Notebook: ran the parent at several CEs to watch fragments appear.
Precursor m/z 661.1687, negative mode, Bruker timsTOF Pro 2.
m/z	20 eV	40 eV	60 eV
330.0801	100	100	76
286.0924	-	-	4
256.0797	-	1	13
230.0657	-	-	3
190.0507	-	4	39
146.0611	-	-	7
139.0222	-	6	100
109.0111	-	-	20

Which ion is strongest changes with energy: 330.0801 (C17H16NO4S-) at the low end, 139.0222 (C7H7OS-) at the high end.
Adduct	[2M-H]-
Formula	C17H17NO4S
Smiles	O=C(O)c1cccc(CCNC(=O)c2cc3c(s2)CCOC3)c1
Name	3-[2-({4H,6H,7H-thieno[3,2-c]pyran-2-yl}formamido)ethyl]benzoic acid
